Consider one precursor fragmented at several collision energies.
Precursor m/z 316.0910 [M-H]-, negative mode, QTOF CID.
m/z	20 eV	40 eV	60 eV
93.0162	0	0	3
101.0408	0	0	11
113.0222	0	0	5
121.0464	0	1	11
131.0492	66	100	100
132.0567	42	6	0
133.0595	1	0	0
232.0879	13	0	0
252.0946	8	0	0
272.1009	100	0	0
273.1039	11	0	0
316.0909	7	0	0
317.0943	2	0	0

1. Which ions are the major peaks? 272.1009 C15H12F2N3-; 232.0879 C15H10N3-; 132.0567 C7H6N3-; 121.0464 C8H6F-
2. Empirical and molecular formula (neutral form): C16H13F2N3O2
3. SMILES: O=C(O)c1n[nH]c2ccc(NCc3ccc(C(F)F)cc3)cc12
